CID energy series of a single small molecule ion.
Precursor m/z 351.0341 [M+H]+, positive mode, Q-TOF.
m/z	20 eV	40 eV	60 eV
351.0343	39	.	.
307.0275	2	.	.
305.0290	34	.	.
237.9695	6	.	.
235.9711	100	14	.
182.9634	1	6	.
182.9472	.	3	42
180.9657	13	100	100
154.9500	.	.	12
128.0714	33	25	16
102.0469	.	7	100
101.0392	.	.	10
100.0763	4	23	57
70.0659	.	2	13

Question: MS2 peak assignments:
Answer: 305.0290 C14H14BrN2O+; 235.9711 C10H7BrNO+; 154.9500 C6H4Br+; 128.0714 C6H10NO2+; 100.0763 C5H10NO+; 70.0659 C4H8N+
Question: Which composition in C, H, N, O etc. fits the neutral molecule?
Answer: C15H15BrN2O3
Question: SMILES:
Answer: O=C(O)C1CCCN1Cc1ncc(-c2ccccc2Br)o1
Question: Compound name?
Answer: 1-{[5-(2-bromophenyl)-1,3-oxazol-2-yl]methyl}pyrrolidine-2-carboxylic acid
